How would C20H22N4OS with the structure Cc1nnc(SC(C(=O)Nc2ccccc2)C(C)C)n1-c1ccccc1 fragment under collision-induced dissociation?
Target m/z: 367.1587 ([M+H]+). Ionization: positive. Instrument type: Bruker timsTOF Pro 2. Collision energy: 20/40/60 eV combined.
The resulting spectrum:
77.0387:10 <C6H5+>
92.0497:11 <C6H6N+>
93.0571:6 <C6H7N+>
109.0110:4
118.0656:5 <C8H8N+>
120.0451:9 <C7H6NO+>
133.0772:4
190.0442:24 <C9H8N3S+>
191.0512:15 <C11H11OS+>
192.0598:62 <C9H10N3S+>
194.0563:4
246.1066:56 <C13H16N3S+>
248.1041:4
274.1016:100 <C14H16N3OS+>
276.0991:7
367.1590:38 <C20H23N4OS+>
Collision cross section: 191.1
